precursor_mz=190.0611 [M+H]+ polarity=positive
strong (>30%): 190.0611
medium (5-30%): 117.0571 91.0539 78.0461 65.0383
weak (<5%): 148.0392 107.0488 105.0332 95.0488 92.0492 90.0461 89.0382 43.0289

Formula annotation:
C9H7N3O2
The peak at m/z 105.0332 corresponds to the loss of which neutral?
C2H3N3O
Are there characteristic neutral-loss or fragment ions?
105.0332 = benzoyl
Substructure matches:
carboxylic acid, benzene ring
SMILES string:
O=C(O)c1ccc(-n2ccnn2)cc1
MS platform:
Orbitrap ID-X
Energy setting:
NCE 20/45/60 merged
